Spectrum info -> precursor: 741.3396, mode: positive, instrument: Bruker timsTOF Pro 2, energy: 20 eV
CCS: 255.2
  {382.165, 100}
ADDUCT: [2M+Na]+
NEUTRAL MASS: 359.1758
FORMULA: C18H22FN5O2
PRECURSOR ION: C36H44F2N10NaO4+
FRAGMENTS: 382.165 C18H22FN5NaO2+
